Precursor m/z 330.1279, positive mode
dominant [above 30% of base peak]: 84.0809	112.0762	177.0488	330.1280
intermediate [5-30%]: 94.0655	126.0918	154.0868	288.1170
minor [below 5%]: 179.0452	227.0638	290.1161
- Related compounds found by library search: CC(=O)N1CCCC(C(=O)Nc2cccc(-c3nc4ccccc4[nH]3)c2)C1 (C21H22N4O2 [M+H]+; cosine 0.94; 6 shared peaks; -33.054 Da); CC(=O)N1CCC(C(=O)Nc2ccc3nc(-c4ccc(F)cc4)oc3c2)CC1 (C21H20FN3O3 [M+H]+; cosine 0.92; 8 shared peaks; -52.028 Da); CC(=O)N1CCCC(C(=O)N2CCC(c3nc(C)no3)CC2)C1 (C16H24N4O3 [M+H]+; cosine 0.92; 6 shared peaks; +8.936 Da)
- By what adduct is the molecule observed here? [M+H]+
- Formula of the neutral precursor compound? C17H19N3O2S
- Fragment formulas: 288.1170 C15H18N3OS+, 177.0488 C9H9N2S+, 154.0868 C8H12NO2+, 112.0762 C6H10NO+, 84.0809 C5H10N+
- Please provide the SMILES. CC(=O)N1CCC(C(=O)Nc2cccc(-c3nccs3)c2)CC1
- Name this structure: 1-acetyl-N-[3-(1,3-thiazol-2-yl)phenyl]piperidine-4-carboxamide
- Which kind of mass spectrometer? Bruker timsTOF Pro 2
- CE: 20/40/60 eV combined
- CCS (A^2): 169.3
